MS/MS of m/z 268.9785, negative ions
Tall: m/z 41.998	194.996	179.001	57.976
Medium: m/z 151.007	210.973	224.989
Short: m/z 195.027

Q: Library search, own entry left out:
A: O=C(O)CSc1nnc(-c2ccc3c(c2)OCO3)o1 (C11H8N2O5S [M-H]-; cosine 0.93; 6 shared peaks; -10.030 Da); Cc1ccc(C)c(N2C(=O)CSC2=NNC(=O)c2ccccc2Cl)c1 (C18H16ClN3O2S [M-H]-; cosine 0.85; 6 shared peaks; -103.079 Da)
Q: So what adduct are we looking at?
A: [M-H]-
Q: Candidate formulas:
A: C5H8Cl2N6OS (+0.2 ppm), C9H7N2O4PS (-2.4 ppm), C10H7ClN2O3S (-3.0 ppm), C9H4F2N4S2 (+4.6 ppm); 23 CHNOPSFCl formulas within 5 ppm
Q: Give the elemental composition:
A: C10H7ClN2O3S
Q: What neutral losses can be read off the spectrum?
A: CO2 (carbon dioxide) to 224.989
Q: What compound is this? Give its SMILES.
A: O=C(O)CSc1nnc(-c2ccc(Cl)cc2)o1
Q: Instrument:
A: Orbitrap ID-X, MSn scans merged into one pseudo-MS2
Q: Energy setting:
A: stepped or merged NCE 15/20/40/60
